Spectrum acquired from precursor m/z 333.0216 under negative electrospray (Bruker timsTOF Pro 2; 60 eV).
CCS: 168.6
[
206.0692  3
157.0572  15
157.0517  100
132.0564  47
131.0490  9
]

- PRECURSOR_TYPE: [M-H]-
- Formula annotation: C14H11ClN4O2S
- Main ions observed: 157.0517 C8H5N4-
- Canonical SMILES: O=S(=O)(Nc1cccnc1-n1cccn1)c1ccccc1Cl
